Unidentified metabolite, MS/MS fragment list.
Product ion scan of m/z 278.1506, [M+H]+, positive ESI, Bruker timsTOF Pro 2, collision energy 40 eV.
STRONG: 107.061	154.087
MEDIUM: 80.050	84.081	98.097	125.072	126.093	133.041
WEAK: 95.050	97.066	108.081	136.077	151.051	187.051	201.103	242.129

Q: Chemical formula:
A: C14H19N3O3
Q: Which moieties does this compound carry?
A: amide, lactam, alcohol, pyridine
Q: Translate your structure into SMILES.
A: CN1CCCCC(C(=O)Nc2ncccc2CO)C1=O
